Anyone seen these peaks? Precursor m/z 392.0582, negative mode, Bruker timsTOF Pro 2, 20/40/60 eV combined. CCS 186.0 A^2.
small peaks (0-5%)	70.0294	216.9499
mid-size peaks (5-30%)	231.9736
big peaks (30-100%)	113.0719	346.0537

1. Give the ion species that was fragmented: [M+HCOO]-
2. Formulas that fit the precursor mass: C13H16ClFN3O3P (-0.5 ppm), C14H16Cl2FN3O2 (-1.0 ppm), C20H10FNO4 (+1.8 ppm); 102 CHNOPSFCl formulas within 10 ppm
3. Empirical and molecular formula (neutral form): C14H16Cl2FN3O2
4. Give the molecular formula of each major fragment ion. 346.0537 C14H15Cl2FN3O2-, 231.9736 C9H5Cl2FNO-, 113.0719 C5H9N2O-
5. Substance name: N1-[1-(2,4-dichloro-5-fluorophenyl)ethyl]pyrrolidine-1,3-dicarboxamide
6. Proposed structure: CC(NC(=O)N1CCC(C(N)=O)C1)c1cc(F)c(Cl)cc1Cl
